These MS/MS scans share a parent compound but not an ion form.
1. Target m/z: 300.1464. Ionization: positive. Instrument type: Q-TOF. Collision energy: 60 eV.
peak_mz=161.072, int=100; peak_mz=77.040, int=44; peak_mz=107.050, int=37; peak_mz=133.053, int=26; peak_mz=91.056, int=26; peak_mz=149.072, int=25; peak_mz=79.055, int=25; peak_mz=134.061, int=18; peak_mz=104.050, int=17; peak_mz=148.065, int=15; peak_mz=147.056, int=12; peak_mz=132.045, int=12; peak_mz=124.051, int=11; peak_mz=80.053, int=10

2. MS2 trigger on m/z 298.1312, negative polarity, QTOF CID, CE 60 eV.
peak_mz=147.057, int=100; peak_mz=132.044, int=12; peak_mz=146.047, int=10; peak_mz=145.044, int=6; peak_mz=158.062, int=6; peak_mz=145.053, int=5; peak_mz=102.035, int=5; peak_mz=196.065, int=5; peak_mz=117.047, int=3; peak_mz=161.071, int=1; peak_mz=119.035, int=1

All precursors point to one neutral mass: 299.1391 from 300.1464 as [M+H]+; 299.1385 from 298.1312 as [M-H]-.
What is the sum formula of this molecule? C15H17N5O2
Which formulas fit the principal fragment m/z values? from the [M+H]+ precursor, 161.072 C9H9N2O+, 149.072 C8H9N2O+, 134.061 C8H8NO+, 133.053 C6H5N4+, 77.040 C6H5+
Write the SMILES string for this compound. Cc1ccc2oc(N3CCC(c4nc(=O)[nH][nH]4)CC3)nc2c1
